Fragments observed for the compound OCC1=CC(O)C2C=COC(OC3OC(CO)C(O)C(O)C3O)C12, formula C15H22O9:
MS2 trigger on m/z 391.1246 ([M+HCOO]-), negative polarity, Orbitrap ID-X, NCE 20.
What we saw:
44.9978;1.00 = CHO2-, 59.0135;0.02 = C2H3O2-, 71.0135;0.02 = C3H3O2-, 85.0292;0.06 = C4H5O2-, 89.0241;0.06 = C3H5O3-, 137.0607;0.03 = C8H9O2-, 139.0398;0.04 = C7H7O3-, 165.0556;0.13 = C9H9O3-, 179.0560;0.05 = C6H11O6-, 183.0660;0.98 = C9H11O4-, 345.1180;0.08 = C15H21O9-, 391.1235;0.02
